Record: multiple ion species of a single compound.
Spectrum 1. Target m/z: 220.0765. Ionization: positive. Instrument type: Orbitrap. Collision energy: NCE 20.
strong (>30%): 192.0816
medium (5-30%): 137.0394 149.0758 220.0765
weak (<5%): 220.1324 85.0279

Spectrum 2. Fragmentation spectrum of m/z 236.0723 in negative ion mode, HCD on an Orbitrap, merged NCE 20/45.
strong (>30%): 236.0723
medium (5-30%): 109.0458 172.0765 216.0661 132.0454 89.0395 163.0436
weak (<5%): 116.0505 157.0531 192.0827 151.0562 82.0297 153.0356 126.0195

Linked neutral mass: 237.0798 from 220.0765 as [M+H-H2O]+; 237.0796 from 236.0723 as [M-H]-
1. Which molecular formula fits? C12H12FNO3
2. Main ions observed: from the [M-H]- precursor, 216.0661 C12H10NO3-; 172.0765 C11H10NO-; 132.0454 C8H6NO-; 109.0458 C7H6F-; 89.0395 C7H5-
3. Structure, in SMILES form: Cc1ccc(F)c(C(=O)NC2(C(=O)O)CC2)c1
